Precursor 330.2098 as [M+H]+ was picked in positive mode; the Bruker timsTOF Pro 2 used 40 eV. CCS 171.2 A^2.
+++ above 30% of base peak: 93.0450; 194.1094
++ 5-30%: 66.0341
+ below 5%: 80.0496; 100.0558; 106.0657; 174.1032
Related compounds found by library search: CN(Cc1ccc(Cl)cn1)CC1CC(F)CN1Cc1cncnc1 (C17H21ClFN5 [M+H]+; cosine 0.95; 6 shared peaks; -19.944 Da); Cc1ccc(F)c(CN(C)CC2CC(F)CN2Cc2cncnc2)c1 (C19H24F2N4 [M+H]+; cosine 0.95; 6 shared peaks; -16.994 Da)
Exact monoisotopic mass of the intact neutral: 329.2016
Formulas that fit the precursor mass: C18H24FN5 (+2.9 ppm), C15H28FN5S (-7.4 ppm), C9H28ClN9O2 (-8.9 ppm); 15 CHNOPSFCl formulas within 10 ppm
Which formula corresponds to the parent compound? C18H24FN5
Report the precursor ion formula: C18H25FN5+
Write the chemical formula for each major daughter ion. 194.1094 C10H13FN3+; 93.0450 C5H5N2+; 66.0341 C4H4N+
Functional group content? tertiary amine, pyridine, pyrrolidine, pyrimidine
Q: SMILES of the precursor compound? Cc1cccnc1CN(C)CC1CC(F)CN1Cc1cncnc1
